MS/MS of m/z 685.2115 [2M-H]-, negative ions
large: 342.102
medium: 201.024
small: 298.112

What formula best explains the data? C15H21NO6S. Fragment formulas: 342.102 C15H20NO6S-; 298.112 C14H20NO4S-. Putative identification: 1-(3,5-dimethoxybenzenesulfonyl)-3-methylpiperidine-4-carboxylic acid. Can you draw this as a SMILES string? COc1cc(OC)cc(S(=O)(=O)N2CCC(C(=O)O)C(C)C2)c1. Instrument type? Bruker timsTOF Pro 2. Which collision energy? 40 eV. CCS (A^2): 241.0.
